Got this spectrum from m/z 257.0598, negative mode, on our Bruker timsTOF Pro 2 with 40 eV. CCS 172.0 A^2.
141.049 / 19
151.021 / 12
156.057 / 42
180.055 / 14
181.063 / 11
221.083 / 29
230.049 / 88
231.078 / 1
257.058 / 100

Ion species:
[M-H]-
Enter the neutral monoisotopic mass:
258.0672
Neutral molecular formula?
C13H11ClN4
Q: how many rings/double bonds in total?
10
Annotated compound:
2-[(3-chlorophenyl)methyl]-1H-imidazo[4,5-b]pyridin-5-amine
Canonical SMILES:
Nc1ccc2[nH]c(Cc3cccc(Cl)c3)nc2n1
